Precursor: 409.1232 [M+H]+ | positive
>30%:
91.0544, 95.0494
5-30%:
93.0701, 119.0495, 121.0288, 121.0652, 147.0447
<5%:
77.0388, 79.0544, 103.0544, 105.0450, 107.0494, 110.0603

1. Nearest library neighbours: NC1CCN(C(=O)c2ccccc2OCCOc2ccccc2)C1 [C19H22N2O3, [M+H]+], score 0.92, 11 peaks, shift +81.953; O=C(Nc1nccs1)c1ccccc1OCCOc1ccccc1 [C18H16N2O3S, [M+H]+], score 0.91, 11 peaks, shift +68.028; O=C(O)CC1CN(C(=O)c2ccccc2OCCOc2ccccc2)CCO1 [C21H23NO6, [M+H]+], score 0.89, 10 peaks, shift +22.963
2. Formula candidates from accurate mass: C12H21N6O8P (+0.2 ppm), C19H21FN2O5S (+1.0 ppm), C22H20N2O4S (+3.8 ppm); 99 CHNOPSFCl formulas within 5 ppm
3. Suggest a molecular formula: C22H20N2O4S
4. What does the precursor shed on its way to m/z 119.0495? C14H14N2O3S
5. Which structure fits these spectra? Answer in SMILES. c1cccc(OCCOc2ccccc2)c1C(=O)NC(=S)Nc1ccccc1O
6. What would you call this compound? N-[(2-hydroxyphenyl)carbamothioyl]-2-(2-phenoxyethoxy)benzamide
7. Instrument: Orbitrap ID-X
8. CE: NCE 60
